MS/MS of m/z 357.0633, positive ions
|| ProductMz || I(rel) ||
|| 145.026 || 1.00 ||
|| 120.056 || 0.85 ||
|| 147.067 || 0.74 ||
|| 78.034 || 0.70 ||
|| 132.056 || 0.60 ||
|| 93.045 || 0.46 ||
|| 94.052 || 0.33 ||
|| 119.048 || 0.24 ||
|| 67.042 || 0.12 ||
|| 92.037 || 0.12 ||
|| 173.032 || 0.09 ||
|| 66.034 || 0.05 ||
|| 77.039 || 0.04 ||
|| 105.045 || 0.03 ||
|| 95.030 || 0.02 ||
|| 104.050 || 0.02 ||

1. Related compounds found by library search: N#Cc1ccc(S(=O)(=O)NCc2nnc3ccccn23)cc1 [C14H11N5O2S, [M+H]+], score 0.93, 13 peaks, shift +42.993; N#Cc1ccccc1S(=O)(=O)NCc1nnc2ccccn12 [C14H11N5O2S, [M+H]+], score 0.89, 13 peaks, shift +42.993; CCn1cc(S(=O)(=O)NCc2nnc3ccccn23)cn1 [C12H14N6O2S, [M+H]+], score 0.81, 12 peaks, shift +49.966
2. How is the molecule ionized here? [M+H]+
3. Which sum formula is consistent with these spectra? C14H11F3N4O2S
4. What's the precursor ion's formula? C14H12F3N4O2S+
5. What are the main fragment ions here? 145.026 C7H4F3+, 132.056 C7H6N3+, 120.056 C6H6N3+, 77.039 C6H5+
6. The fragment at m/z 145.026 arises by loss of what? C7H8N4O2S
7. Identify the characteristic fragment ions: 77.039 = phenyl
8. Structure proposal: O=S(=O)(NCc1nnc2ccccn12)c1ccc(C(F)(F)F)cc1
9. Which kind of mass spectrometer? Bruker timsTOF Pro 2
10. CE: 60 eV
11. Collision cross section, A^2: 178.0
